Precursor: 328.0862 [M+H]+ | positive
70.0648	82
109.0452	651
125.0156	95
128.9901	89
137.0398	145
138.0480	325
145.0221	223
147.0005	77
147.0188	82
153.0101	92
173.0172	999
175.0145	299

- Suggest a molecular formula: C14H15ClFN3O3
- Structural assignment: c1(F)ccc(OC(C)C(=O)NC(C)c2nc(C)no2)c(Cl)c1
- Instrument: Bruker timsTOF Pro 2
- Energy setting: 40 eV
- CCS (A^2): 170.8
